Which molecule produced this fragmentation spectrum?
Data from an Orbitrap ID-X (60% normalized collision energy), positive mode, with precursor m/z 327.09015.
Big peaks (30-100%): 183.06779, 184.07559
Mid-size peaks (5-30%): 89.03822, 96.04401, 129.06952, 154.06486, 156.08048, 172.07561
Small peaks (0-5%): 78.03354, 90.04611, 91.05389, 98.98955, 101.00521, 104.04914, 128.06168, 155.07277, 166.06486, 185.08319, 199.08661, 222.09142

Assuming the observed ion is [M+H]+, M is 327.09015 - 1.0073 = 326.0829 Da.
Elemental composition C16H14N4O2S (-2.7 ppm, RDBE 12), picked from 42 formulas within 5 ppm.
Top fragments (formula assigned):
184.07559 C12H10NO+, loss of C4H5N3OS
183.06779 C12H9NO+, loss of C4H6N3OS
172.07561 C11H10NO+, loss of C5H5N3OS
156.08048 C11H10N+, loss of C5H5N3O2S
154.06486 C11H8N+, loss of C5H7N3O2S
96.04401 C5H6NO+, loss of C11H9N3OS
89.03822 C7H5+, loss of C9H10N4O2S
The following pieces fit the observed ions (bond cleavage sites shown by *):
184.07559 *Cc1cccc(Oc2ccccn2)c1
183.06779 *Cc1cccc(Oc2ccccn2)c1
172.07561 *c1cccc(Oc2ccccn2)c1
96.04401 *Oc1ccccn1
The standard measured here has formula C16H14N4O2S and structure Cc1nnsc1C(=O)NCc1cccc(Oc2ccccn2)c1.
